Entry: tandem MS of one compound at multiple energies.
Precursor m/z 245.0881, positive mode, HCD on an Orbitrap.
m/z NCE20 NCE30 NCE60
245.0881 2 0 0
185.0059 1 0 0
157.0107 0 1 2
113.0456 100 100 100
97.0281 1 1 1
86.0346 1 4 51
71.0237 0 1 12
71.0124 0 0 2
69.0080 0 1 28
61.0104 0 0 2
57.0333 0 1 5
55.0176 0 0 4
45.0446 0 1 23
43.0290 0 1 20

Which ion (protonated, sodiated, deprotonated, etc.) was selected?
[M+H]+
Formula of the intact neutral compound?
C8H12N4O5
Identify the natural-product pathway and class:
Carbohydrates; Nucleosides
Top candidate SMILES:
Nc1ncn(C2OC(CO)C(O)C2O)c(=O)n1
Name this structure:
5-azacytidine
Which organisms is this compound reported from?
Streptomyces sparsogenes
